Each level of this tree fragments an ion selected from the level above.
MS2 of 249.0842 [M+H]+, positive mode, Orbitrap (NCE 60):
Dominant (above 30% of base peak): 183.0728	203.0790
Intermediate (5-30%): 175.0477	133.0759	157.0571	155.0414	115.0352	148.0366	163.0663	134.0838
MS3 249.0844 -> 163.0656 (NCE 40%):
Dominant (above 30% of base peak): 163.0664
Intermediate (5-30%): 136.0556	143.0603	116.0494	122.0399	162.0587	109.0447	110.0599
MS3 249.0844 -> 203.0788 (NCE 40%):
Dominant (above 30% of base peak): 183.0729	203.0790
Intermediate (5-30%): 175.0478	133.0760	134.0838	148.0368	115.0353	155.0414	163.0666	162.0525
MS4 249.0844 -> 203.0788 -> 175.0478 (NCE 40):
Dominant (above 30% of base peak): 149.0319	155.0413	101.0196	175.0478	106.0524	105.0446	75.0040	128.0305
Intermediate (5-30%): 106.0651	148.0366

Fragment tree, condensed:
C10H12F3N2O2+ -(CH4F2O2)-> C9H8FN2+
C10H12F3N2O2+ -(CH2O2)-> C9H10F3N2+ -(C2H4)-> C7H6F3N2+
FORMULA	C10H11F3N2O2
SMILES	CC(C(=O)O)n1nc(C(F)(F)F)c2c1CCC2
